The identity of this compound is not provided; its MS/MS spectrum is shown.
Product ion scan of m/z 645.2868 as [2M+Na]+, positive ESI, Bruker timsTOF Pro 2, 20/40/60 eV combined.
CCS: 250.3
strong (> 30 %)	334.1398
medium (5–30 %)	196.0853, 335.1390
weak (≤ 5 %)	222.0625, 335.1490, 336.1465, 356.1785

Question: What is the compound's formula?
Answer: C15H17N7O
Question: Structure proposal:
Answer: Cn1ncnc1CNC(=O)NCc1ccccc1-n1cccn1
